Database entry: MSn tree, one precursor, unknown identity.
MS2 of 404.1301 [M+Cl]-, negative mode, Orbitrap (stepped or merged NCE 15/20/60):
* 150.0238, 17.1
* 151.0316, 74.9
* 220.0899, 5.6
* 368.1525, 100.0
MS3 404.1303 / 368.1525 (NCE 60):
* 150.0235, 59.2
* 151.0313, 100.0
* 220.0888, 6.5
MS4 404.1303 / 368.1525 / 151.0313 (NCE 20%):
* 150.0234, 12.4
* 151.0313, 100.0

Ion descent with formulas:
C19H20ClFN5O2-, minus ClH gives C19H19FN5O2-, minus C12H15N3O gives C7H4FN2O-
FORMULA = C19H20FN5O2
SMILES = c1(F)cccc2oc(NC3CCN(C(=O)c4n[nH]c5c4CCCC5)C3)nc12
